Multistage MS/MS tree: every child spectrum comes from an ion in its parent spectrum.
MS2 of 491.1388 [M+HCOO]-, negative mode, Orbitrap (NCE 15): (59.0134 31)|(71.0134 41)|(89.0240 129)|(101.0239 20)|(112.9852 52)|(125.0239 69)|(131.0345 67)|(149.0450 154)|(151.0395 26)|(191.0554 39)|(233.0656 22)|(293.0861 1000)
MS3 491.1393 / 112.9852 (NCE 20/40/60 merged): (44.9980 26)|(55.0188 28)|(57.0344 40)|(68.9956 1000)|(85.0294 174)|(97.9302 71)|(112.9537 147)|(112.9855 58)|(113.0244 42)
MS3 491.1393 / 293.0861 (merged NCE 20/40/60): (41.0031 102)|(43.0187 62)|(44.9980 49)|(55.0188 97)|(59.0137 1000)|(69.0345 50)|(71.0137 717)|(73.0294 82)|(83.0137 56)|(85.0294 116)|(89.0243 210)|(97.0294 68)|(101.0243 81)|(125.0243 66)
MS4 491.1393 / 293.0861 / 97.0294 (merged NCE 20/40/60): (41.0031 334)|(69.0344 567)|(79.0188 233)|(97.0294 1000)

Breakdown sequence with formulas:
C20H27O14-, minus C9H10O5 gives C11H17O9-, minus C6H12O7 gives C5H5O2-
{"formula": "C19H26O12", "smiles": "COC(=O)c1ccccc1OC1OC(COC2OCC(O)C(O)C2O)C(O)C(O)C1O", "name": "Gaultherin"}
